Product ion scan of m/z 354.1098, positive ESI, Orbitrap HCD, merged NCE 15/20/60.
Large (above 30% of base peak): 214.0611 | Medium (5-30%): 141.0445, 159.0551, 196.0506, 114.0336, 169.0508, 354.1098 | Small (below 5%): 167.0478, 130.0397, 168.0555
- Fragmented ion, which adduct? [M+H]+
- Molecular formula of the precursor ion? C19H12N7O+
- Interpreted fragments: 196.0506 C11H6N3O+, 169.0508 C9H5N4+, 167.0478 C10H5N3+, 141.0445 C9H5N2+
- Fragment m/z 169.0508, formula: C9H5N4+
- What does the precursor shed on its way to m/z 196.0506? C8H6N4
- What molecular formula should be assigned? C19H11N7O
- Key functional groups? nitrile; benzene ring; pyrazole
- Suggested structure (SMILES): N#Cc1cccc(-n2ccc(-c3nc(-c4n[nH]c5ccccc45)no3)n2)c1
